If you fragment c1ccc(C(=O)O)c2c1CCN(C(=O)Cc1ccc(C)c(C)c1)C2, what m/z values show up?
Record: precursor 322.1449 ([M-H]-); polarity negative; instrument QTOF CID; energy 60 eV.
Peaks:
145.0659 (100%) = C10H9O-; 144.0576 (16%) = C10H8O-; 103.0555 (13%) = C8H7-; 130.0659 (8%) = C9H8N-; 143.0491 (6%) = C10H7O-; 116.0504 (3%) = C8H6N-; 128.0503 (3%) = C9H6N-; 130.0421 (2%) = C9H6O-
CCS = 176.9
